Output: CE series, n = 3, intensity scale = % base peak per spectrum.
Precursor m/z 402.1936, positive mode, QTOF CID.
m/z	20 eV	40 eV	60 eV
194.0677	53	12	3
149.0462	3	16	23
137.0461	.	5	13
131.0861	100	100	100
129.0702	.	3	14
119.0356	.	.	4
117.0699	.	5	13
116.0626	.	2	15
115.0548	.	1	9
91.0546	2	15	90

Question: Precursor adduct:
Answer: [M+H]+
Question: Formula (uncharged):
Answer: C23H23N5O2
Question: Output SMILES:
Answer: O=C(Cn1[nH]cc2c(=O)ncnc1-2)NC(CCCc1ccccc1)c1ccccc1
